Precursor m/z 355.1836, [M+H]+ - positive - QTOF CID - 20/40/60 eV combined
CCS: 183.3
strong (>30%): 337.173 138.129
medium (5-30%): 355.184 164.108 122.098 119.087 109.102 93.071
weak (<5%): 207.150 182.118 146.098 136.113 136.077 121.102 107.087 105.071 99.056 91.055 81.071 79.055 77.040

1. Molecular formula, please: C18H24F2N2O3
2. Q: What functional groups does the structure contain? alcohol; urea; benzene ring; piperidine; aryl fluoride
3. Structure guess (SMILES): O=C(NCCOc1ccc(F)cc1F)N1CCC2(O)CCCCC2C1
